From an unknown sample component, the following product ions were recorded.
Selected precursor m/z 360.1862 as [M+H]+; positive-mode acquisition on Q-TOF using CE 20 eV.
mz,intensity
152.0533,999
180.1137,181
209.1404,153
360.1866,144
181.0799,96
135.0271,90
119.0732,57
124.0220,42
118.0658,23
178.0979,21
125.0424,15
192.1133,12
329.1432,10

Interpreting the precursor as [M+H]+ gives M = 360.1862 - 1.0073, i.e. 359.1789 Da.
formula_candidates=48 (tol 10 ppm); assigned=C18H25N5OS; error=+2.6 ppm; rdbe=9
Consistent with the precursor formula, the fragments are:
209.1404 C10H17N4O+, loss of C8H9NS
181.0799 C9H13N2S+, loss of C9H13N3O
180.1137 C9H14N3O+, loss of C9H12N2S
152.0533 C8H10NS+, loss of C10H16N4O
135.0271 C8H7S+, loss of C10H19N5O
124.0220 C6H6NS+, loss of C12H20N4O
119.0732 C8H9N+, loss of C10H17N4OS
Substructures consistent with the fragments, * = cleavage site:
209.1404 *NCC1CC(=O)N(C)C1c1cnn(C)c1
181.0799 *CNCc1cnc(C2CCC2)s1
180.1137 *C1CC(=O)N(C)C1c1cnn(C)c1
152.0533 *Cc1cnc(C2CCC2)s1
The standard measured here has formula C18H25N5OS and structure C1(c2cnn(C)c2)C(CNCc2cnc(C3CCC3)s2)CC(=O)N1C.
